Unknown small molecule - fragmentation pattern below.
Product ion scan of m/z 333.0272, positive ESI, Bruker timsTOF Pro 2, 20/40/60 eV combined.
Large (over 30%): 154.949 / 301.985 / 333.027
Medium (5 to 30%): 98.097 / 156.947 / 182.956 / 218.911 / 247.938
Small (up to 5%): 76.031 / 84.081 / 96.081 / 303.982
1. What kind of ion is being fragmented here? [M+H]+
2. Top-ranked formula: C12H17BrN2O2S
3. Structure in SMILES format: CNCC1CCCN1S(=O)(=O)c1cccc(Br)c1
